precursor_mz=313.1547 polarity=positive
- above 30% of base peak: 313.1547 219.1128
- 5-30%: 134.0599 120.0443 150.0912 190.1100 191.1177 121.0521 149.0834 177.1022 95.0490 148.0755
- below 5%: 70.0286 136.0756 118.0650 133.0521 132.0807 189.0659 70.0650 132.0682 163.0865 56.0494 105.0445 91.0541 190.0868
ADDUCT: [M+H]+
NEUTRAL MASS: 312.1474
FORMULA: C18H20N2O3
SMILES: c1cccc(OC(=O)N2CCN(c3ccccc3OC)CC2)c1
INSTRUMENT: Orbitrap ID-X
COLLISION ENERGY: merged NCE 20/45/60
